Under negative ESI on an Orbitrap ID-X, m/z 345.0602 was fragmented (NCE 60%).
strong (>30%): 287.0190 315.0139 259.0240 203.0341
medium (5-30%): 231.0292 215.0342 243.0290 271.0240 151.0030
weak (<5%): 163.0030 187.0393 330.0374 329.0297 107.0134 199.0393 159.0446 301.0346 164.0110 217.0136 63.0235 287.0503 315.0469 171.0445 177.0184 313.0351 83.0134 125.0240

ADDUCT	[M-H]-
PRECURSOR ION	C17H13O8-
FORMULA	C17H14O8
NAME	Syringetin
SMILES	COc1cc(-c2oc3cc(O)cc(O)c3c(=O)c2O)cc(OC)c1O
REPORTED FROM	Pinus halepensis, Pinus brutia
